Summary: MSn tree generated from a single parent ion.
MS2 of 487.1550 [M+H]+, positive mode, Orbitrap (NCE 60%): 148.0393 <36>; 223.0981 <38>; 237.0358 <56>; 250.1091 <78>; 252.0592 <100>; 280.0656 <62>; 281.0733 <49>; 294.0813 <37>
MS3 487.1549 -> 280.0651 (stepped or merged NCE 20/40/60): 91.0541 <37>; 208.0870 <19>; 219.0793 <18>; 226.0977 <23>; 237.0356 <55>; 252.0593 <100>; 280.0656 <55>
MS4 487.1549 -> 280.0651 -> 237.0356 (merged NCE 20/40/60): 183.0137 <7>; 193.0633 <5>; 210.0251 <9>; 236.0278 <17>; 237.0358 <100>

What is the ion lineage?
C25H23N6O3S+ -(C11H13NO3)-> C14H10N5S+ -(CH3N2)-> C13H7N3S+
Provide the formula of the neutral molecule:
C25H22N6O3S
Connectivity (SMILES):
Cc1ccc(-c2cc3c4nnc(SCC(=O)Nc5ccccc5C(=O)OCC)n4ccn3n2)cc1
